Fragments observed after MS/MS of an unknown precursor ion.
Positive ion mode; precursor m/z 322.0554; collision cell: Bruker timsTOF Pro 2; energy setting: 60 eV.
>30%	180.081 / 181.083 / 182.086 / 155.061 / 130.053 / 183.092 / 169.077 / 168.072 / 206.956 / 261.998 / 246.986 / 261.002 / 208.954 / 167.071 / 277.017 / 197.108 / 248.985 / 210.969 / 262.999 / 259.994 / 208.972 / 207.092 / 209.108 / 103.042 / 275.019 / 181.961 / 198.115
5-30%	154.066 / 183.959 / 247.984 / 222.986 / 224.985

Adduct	[M+H]+
Formula	C14H16BrN3O
Groups	amide, aniline nitrogen, nitrile, benzene ring, piperidine, aryl bromide
Smiles	N#Cc1cc(Br)ccc1N1CCCC(CC(N)=O)C1
